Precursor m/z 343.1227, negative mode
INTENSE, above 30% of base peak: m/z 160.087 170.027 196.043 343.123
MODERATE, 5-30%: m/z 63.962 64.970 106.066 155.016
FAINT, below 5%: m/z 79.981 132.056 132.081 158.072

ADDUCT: [M-H]-
NEUTRAL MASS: 344.1307
FORMULA: C17H20N4O2S
GROUPS: sulfonamide; benzene ring; pyrazole; pyrimidine
SMILES: Cc1cccc(S(=O)(=O)NCCCc2cnc3cc(C)nn3c2)c1
INSTRUMENT: Orbitrap ID-X
COLLISION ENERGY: NCE 20/30/60 merged
